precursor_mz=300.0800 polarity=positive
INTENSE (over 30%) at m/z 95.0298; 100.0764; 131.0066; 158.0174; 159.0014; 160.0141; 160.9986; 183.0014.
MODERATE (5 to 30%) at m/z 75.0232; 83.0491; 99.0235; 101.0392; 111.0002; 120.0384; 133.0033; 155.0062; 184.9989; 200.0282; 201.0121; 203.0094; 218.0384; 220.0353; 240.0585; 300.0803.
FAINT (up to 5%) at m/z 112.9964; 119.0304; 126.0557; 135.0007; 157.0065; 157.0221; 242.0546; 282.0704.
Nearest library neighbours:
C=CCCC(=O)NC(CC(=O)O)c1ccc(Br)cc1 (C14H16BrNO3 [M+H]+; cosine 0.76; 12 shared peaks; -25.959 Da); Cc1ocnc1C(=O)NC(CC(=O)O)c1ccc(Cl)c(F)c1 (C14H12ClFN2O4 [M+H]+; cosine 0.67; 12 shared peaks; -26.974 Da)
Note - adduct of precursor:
[M+H]+
What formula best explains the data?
C14H15ClFNO3
Which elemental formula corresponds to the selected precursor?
C14H16ClFNO3+
Q: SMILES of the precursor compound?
C=CCCC(=O)NC(CC(=O)O)c1ccc(Cl)c(F)c1
Instrument:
Bruker timsTOF Pro 2
Collision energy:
20/40/60 eV combined
Collision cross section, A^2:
166.0
